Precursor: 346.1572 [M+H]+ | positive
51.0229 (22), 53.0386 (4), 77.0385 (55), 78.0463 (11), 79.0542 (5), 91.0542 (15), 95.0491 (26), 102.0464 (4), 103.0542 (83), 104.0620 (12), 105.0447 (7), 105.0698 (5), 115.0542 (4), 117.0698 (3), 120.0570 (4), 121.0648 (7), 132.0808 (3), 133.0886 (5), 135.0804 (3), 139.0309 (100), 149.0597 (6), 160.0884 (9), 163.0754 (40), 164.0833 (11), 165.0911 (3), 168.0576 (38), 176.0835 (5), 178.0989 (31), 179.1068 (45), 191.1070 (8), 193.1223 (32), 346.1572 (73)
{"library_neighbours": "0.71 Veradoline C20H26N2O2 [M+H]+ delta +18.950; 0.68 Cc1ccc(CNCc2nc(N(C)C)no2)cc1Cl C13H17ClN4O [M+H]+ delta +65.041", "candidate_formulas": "C13H24ClN7S (-0.9 ppm), C20H24ClNO2 (+1.1 ppm), C9H25FN7O2PS (-3.7 ppm), C16H17F2N7 (-4.1 ppm), C18H20F5N (-4.8 ppm); 29 CHNOPSFCl formulas within 5 ppm", "formula": "C20H24ClNO2", "diagnostic_ions": "91.0542 = benzyl/tropylium, 77.0385 = phenyl", "rdbe": "9", "class": "Tetrahydroisoquinolines", "smiles": "O(C)c1cc2c(cc1OC)CCN(CCc1ccc(Cl)cc1)C2C", "instrument": "Orbitrap ID-X, MSn scans merged into one pseudo-MS2", "collision_energy": "NCE 20/40/45/60 merged"}
